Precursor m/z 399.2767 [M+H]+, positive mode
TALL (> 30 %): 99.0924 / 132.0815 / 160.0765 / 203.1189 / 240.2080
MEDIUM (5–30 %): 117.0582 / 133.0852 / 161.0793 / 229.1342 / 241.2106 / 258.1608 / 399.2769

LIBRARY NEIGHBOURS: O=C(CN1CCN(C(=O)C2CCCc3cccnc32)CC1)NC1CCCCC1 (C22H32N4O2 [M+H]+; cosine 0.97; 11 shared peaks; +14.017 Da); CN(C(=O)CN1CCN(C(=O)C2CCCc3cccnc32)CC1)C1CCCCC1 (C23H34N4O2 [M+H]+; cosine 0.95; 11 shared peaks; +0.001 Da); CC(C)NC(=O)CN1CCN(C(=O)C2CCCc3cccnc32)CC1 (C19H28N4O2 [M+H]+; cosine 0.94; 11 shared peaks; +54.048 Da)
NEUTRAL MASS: 398.2682
CANDIDATE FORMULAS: C22H39ClN2O2 (-1.5 ppm), C23H34N4O2 (+3.1 ppm), C18H32F2N8 (-6.0 ppm), C19H30N10 (+9.9 ppm); 39 CHNOPSFCl formulas within 10 ppm
FORMULA: C23H34N4O2
FRAGMENTS: 240.2080 C13H26N3O+, 132.0815 C9H10N+, 99.0924 C5H11N2+
SMILES: CC1CCC(NC(=O)CN2CCN(C(=O)C3CCCc4cccnc43)CC2)CC1
INSTRUMENT: Bruker timsTOF Pro 2
COLLISION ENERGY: 40 eV
CCS: 201.4
